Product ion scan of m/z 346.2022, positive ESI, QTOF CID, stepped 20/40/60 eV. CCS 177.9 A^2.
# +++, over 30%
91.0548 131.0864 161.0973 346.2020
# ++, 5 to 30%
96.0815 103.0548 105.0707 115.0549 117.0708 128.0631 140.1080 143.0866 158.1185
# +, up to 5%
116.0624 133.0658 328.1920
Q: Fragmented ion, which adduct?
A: [M+H]+
Q: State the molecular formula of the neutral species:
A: C20H27NO4
Q: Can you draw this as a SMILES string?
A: O=C(O)CCC1CCCN(C(=O)C2(c3ccccc3)CCOCC2)C1
Q: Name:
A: 3-[1-(4-phenyloxane-4-carbonyl)piperidin-3-yl]propanoic acid
